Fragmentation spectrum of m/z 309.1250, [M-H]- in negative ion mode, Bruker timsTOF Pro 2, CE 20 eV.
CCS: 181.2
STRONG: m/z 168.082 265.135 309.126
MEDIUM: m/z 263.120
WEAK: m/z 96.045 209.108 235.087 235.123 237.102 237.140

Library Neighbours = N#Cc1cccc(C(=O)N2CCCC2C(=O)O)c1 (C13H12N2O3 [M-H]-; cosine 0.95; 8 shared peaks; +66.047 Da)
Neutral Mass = 310.1317
Candidate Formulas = C18H18N2O3 (+1.7 ppm), C8H16F2N8O3 (+3.0 ppm), C15H25ClF2S (-3.5 ppm), C16H23O4P (-3.6 ppm); 40 CHNOPSFCl formulas within 10 ppm
Formula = C18H18N2O3
Groups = carboxylic acid; amide; benzene ring; pyridine; pyrrolidine
Smiles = Cc1nc(-c2ccccc2)ccc1C(=O)N1CCCC1C(=O)O
